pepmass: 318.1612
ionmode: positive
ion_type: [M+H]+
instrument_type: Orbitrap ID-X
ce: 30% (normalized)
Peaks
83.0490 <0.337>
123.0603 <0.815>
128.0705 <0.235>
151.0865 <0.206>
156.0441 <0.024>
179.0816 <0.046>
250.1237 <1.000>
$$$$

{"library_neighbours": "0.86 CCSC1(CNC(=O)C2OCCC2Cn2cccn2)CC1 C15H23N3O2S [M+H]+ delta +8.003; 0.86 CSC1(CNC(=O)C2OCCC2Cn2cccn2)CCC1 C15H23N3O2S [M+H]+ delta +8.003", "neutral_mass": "317.1540", "candidate_formulas": "C17H20FN3O2 (-0.1 ppm), C20H19N3O (+3.5 ppm), C14H21F2N3O3 (-3.7 ppm); 15 CHNOPSFCl formulas within 5 ppm", "formula": "C17H20FN3O2", "fragments": "250.1237 C14H17FNO2+, 179.0816 C9H11N2O2+, 151.0865 C8H11N2O+, 128.0705 C6H10NO2+, 123.0603 C8H8F+, 83.0490 C5H7O+", "groups": "amide, benzene ring, pyrazole, aryl fluoride", "smiles": "Cc1ccc(CNC(=O)C2OCCC2Cn2cccn2)cc1F", "name": "rac-(2R,3R)-N-[(3-fluoro-4-methylphenyl)methyl]-3-[(1H-pyrazol-1-yl)methyl]oxolane-2-carboxamide"}
